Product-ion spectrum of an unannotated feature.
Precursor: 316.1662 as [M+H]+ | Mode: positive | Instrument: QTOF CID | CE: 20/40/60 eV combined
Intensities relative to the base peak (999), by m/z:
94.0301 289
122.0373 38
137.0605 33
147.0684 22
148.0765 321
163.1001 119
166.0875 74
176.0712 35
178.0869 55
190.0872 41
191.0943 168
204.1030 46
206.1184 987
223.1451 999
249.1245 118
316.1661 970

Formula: C17H21N3O3
Smiles: COc1cc(OC)cc(N2CCC(NC(=O)c3ccc[nH]3)C2)c1
Name: N-[1-(3,5-dimethoxyphenyl)pyrrolidin-3-yl]-1H-pyrrole-2-carboxamide
